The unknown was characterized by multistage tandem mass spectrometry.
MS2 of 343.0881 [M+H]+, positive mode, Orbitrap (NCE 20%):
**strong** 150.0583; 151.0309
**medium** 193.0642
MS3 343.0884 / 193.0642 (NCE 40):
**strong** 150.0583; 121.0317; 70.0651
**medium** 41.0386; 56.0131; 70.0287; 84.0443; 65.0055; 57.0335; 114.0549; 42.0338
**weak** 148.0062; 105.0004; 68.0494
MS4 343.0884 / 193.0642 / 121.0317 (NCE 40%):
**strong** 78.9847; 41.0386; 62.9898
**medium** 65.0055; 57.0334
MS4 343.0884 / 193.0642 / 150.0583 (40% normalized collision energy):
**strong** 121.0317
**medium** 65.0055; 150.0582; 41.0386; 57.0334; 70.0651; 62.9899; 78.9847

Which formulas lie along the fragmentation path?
C15H20ClN2O3S+, minus C9H7Cl gives C6H13N2O3S+, minus C2H4N2O gives C4H9O2S+
C15H20ClN2O3S+, minus C9H7Cl gives C6H13N2O3S+, minus CHNO gives C5H12NO2S+
{"formula": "C15H19ClN2O3S", "smiles": "O=C(NC1CCc2c(Cl)cccc21)N1CCCS(=O)(=O)CC1"}
